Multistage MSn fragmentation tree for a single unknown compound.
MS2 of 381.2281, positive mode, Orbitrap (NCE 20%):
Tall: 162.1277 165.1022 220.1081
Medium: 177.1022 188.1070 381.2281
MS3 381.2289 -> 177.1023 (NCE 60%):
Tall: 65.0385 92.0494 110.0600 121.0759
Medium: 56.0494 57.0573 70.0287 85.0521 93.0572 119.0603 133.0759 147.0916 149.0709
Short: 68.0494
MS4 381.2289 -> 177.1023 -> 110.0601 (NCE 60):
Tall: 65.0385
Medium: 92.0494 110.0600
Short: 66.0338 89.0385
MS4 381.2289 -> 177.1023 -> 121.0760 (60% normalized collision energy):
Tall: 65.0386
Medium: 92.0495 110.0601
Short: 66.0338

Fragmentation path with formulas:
C22H29N4O2+ -(C12H16N2O)-> C10H13N2O+ -(C4H5N)-> C6H8NO+
C22H29N4O2+ -(C12H16N2O)-> C10H13N2O+ -(C3H4O)-> C7H9N2+
ADDUCT	[M+H]+
FORMULA	C22H28N4O2
SMILES	O=C(NCc1cccnc1N1CCOCC1)N1CCCC1Cc1ccccc1
